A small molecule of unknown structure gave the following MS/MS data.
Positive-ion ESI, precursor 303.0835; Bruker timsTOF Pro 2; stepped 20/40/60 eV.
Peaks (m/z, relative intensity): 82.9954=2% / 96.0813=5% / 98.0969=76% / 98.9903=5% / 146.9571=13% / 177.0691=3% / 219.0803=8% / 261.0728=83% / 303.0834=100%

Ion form [M+H]+; neutral M computed as 303.0835 - 1.0073 = 302.0762.
Within 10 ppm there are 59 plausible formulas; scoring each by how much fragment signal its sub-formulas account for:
C10H18ClF2N2O2P -0.1 ppm, 100%
C12H18N2O3S2 +1.1 ppm, 100%
C7H19ClN6OS2 +4.0 ppm, 96%
C9H16F2N2O5S +4.7 ppm, 100%
C8H17F2N4O2PS -5.2 ppm, 100%
Tied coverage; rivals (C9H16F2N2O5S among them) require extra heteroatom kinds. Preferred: C12H18N2O3S2, +1.1 ppm, RDBE 5.
Product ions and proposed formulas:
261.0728 C10H17N2O2S2+, loss of ketene (C2H2O)
219.0803 C8H15N2O3S+, loss of C4H4S
146.9571 C4H3O2S2+, loss of C8H16N2O
98.0969 C6H12N+, loss of C6H7NO3S2
96.0813 C6H10N+, loss of C6H9NO3S2
These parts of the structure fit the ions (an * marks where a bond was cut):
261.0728 *N1CCC(CNS(=O)(=O)c2cccs2)CC1
219.0803 *S(=O)(=O)NCC1CCN(C(C)=O)CC1
146.9571 *S(=O)(=O)c1cccs1
98.0969 *CC1CCN(*)CC1
The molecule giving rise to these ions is CC(=O)N1CCC(CNS(=O)(=O)c2cccs2)CC1 (C12H18N2O3S2).
